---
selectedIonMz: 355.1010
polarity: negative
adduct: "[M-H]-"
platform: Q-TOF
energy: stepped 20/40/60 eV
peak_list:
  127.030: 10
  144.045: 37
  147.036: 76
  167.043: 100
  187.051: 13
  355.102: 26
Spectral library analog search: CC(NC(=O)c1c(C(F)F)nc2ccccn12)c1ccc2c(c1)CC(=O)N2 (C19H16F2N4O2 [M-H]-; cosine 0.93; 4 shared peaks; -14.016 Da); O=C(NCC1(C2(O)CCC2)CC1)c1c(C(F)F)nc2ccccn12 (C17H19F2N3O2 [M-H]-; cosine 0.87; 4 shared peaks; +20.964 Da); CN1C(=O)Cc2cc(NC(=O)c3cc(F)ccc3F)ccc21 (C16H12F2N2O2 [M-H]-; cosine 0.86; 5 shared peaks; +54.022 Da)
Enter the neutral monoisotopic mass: 356.1085
From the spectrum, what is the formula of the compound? C18H14F2N4O2
Which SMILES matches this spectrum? O=C1Cc2cc(CNC(=O)c3c(C(F)F)nc4ccccn34)ccc2N1
